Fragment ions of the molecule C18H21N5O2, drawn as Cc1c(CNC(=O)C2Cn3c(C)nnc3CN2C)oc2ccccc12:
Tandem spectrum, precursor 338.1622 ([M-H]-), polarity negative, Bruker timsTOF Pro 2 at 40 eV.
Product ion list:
big peaks (30-100%): m/z 95.049 / 107.037 / 123.067 / 125.083 / 151.099
mid-size peaks (5-30%): m/z 96.057 / 108.044 / 131.050 / 133.066 / 137.083 / 160.077 / 243.114
small peaks (0-5%): m/z 82.042 / 93.034 / 99.057 / 122.072 / 194.105 / 212.072
